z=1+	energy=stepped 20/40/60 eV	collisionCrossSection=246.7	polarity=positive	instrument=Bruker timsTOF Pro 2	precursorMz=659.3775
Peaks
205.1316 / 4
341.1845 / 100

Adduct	[2M+Na]+
Formula	C18H26N2O3
Groups	amide, benzene ring, piperidine
Smiles	C1CCC(CNC(=O)CCC)CN1C(=O)COc1ccccc1
